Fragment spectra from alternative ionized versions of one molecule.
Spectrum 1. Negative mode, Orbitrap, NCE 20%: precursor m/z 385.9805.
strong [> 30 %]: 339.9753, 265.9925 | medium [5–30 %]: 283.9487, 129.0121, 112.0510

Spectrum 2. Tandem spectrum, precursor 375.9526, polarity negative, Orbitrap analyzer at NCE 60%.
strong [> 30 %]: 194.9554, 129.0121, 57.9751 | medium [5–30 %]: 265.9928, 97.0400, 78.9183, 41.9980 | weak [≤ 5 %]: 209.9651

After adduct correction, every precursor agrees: 340.9823 from 385.9805 as [M+HCOO]-, 340.9832 from 375.9526 as [M+Cl]-.
{"formula": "C12H12BrN3O2S", "fragments": "from the [M+HCOO]- precursor, 339.9753 C12H11BrN3O2S-, 283.9487 C9H7BrN3OS-, 129.0121 C4H5N2OS-", "smiles": "c1(NC(=O)CSc2nnc(CC)o2)cccc(Br)c1", "name": "N-(3-bromophenyl)-2-[(5-ethyl-1,3,4-oxadiazol-2-yl)sulfanyl]acetamide"}
